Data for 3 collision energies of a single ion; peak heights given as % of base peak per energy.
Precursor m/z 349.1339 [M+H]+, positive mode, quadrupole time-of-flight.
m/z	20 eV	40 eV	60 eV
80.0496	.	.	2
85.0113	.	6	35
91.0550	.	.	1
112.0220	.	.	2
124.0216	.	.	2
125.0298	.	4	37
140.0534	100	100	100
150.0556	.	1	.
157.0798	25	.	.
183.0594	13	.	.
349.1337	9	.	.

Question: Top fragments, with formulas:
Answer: 183.0594 C8H11N2OS+; 157.0798 C7H13N2S+; 140.0534 C7H10NS+; 125.0298 C6H7NS+
Question: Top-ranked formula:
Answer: C16H20N4O3S
Question: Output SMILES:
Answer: CCc1nc(C(C)NC(=O)NCCc2ccc([N+](=O)[O-])cc2)cs1
Question: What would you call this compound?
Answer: 3-[1-(2-ethyl-1,3-thiazol-4-yl)ethyl]-1-[2-(4-nitrophenyl)ethyl]urea
